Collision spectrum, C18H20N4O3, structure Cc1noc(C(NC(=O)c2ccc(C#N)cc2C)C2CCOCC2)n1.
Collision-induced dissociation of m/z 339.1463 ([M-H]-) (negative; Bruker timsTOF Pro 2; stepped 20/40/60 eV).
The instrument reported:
m/z	height	Annotation
110.035	3	C4H4N3O-
116.051	43	C8H6N-
159.056	42	C9H7N2O-
169.041	28	C10H5N2O-
179.082	2	C9H11N2O2-
213.054	6
225.103	14	C14H13N2O-
237.103	2	C15H13N2O-
253.098	15	C15H13N2O2-
255.114	100	C15H15N2O2-
271.109	3	C15H15N2O3-
281.093	12	C16H13N2O3-
298.120	44	C16H16N3O3-
339.147	52	C18H19N4O3-
Ion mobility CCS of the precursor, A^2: 186.8
